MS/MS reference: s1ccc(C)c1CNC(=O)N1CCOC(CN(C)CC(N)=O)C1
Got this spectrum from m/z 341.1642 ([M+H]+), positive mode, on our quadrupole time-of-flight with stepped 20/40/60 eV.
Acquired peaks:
77.039 3
101.071 4 C4H9N2O+
111.027 100 C6H7S+
214.119 5 C9H16N3O3+
231.146 2 C9H19N4O3+
243.146 7 C10H19N4O3+
341.165 10 C15H25N4O3S+
CCS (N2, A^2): 173.8
